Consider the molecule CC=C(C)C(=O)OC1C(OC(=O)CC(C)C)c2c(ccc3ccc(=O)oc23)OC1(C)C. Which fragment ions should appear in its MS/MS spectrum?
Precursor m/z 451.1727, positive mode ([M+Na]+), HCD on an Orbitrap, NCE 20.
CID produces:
ions = [
    (83.0489,19),
    (227.0703,4),
    (327.1228,13),
    (349.1045,5),
    (451.1725,100)
]
